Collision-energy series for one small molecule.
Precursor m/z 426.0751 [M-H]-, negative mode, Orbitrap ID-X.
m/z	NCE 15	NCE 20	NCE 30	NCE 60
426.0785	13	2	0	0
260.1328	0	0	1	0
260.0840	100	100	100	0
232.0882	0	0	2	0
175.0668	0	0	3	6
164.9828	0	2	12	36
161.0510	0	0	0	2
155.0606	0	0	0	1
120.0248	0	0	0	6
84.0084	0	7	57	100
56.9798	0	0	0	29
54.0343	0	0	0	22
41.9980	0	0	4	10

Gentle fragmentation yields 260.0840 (C13H11FN3O2-) as the main ion, while stronger fragmentation makes 84.0084 (C3H2NO2-) the main ion.
Question: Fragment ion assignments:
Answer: 260.0840 C13H11FN3O2-; 84.0084 C3H2NO2-
Question: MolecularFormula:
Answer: C21H18FN3O2S2
Question: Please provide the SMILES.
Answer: s1c(-c2cccs2)ccc1C(O)CNC(=O)c1cc(-c2ccc(F)cc2)nn1C
